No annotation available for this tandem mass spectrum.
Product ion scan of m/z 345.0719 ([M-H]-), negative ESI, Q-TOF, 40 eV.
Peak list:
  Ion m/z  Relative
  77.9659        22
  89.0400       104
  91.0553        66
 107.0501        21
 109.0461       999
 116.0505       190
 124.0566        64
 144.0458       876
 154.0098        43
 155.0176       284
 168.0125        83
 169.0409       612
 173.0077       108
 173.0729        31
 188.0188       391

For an [M-H]- ion, the uncharged species has mass 345.0719 + 1.0073 = 346.0792 Da.
Elemental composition C17H15FN2O3S (+1.3 ppm, RDBE 11), picked from 113 formulas within 10 ppm.
Here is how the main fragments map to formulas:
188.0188 C7H7FNO2S-, loss of C10H7NO
173.0077 C7H6FO2S-, loss of C10H8N2O
168.0125 C7H6NO2S-, loss of C10H8FNO
155.0176 C7H7O2S-, loss of C10H7FN2O
144.0458 C9H6NO-, loss of C8H8FNO2S
116.0505 C8H6N-, loss of C9H8FNO3S
109.0461 C7H6F-, loss of C10H8N2O3S
91.0553 C7H7-, loss of C10H7FN2O3S
89.0400 C7H5-, loss of C10H9FN2O3S
Substructures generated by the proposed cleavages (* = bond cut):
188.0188 *NS(=O)(=O)c1cc(C)ccc1F
173.0077 *S(=O)(=O)c1cc(C)ccc1F
168.0125 *NS(=O)(=O)c1cc(C)ccc1*
155.0176 *c1ccc(C)cc1S(*)(=O)=O
Answer: C17H15FN2O3S, c1(S(=O)(=O)NCc2cc(=O)[nH]c3ccccc23)cc(C)ccc1F
